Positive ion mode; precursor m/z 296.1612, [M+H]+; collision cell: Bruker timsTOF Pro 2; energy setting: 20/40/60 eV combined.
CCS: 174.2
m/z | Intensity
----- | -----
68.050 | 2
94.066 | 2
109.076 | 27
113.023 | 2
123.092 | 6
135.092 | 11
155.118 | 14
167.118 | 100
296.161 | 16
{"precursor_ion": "C14H22N3O4+", "fragments": "167.118 C9H15N2O+; 155.118 C8H15N2O+; 135.092 C8H11N2+; 123.092 C7H11N2+; 109.076 C6H9N2+", "formula": "C14H21N3O4", "smiles": "COCCn1nc(C)c(CNC(=O)C2CC2C(=O)O)c1C"}
